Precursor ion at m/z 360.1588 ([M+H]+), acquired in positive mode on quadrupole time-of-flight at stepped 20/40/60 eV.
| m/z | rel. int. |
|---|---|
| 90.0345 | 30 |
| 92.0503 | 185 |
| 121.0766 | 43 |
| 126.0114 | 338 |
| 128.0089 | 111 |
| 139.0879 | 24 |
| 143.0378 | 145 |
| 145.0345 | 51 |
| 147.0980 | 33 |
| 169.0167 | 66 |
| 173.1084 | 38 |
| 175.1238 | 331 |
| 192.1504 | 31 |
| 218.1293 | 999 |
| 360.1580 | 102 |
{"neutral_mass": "359.1513", "precursor_ion": "C18H23ClN5O+", "fragments": "218.1293 C12H16N3O+; 175.1238 C11H15N2+; 169.0167 C7H6ClN2O+; 143.0378 C6H8ClN2+; 126.0114 C6H5ClN+; 121.0766 C7H9N2+; 92.0503 C6H6N+", "formula": "C18H22ClN5O", "rdbe": "10", "groups": "tertiary amine, urea, pyridine, piperidine, aryl chloride", "smiles": "O=C(NCc1ccc(Cl)cn1)NC1CCN(Cc2ccncc2)CC1"}
